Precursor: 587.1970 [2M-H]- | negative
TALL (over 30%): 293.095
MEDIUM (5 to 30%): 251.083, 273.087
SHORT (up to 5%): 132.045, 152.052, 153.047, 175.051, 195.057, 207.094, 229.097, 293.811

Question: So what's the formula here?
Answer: C14H15FN2O4
Question: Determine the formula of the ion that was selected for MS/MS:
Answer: C28H29F2N4O8-
Question: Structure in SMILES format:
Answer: CC(=O)Nc1cc(C(=O)NCC2(C(=O)O)CC2)ccc1F
Question: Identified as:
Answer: 1-{[(3-acetamido-4-fluorophenyl)formamido]methyl}cyclopropane-1-carboxylic acid
Question: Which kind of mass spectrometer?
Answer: Bruker timsTOF Pro 2
Question: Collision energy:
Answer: stepped 20/40/60 eV
Question: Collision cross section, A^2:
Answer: 246.6
